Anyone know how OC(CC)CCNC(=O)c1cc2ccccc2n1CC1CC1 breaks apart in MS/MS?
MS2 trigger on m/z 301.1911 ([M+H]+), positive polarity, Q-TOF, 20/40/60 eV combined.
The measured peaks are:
m/z 130.0659 (I=45), m/z 144.0452 (I=36), m/z 155.0732 (I=27), m/z 156.0809 (I=29), m/z 170.0970 (I=73), m/z 172.1126 (I=38), m/z 198.0918 (I=100), m/z 301.1911 (I=31)
CCS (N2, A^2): 174.6
